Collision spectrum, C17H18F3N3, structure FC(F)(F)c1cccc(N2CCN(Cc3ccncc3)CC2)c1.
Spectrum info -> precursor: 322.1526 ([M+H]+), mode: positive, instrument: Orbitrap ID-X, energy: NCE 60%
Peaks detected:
Minor (≤ 5 %): 70.0647 [C4H8N+],106.0648 [C7H8N+],172.0371 [C8H5F3N+],200.0682 [C10H9F3N+] | Intermediate (5–30 %): 80.0491 [C5H6N+],92.0491 [C6H6N+] | Dominant (> 30 %): 188.0683 [C9H9F3N+]
